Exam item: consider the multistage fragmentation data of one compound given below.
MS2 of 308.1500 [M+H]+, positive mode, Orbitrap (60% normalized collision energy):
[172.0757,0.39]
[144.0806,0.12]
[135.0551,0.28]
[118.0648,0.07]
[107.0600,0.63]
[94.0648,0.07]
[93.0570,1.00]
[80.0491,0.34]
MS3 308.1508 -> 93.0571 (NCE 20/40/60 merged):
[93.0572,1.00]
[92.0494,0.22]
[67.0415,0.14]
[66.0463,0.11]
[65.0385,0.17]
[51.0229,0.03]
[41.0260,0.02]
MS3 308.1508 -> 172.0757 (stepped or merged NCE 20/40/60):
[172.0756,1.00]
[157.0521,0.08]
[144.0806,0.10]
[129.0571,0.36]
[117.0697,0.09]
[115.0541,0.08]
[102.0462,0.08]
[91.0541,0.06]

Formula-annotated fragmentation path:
C17H18N5O+ -(C11H11N4O)-> C6H7N+
Formula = C17H17N5O
Name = 1-(4-ethylphenyl)-N-[(pyridin-4-yl)methyl]-1H-1,2,3-triazole-4-carboxamide
Smiles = CCc1ccc(-n2cc(C(=O)NCc3ccncc3)nn2)cc1
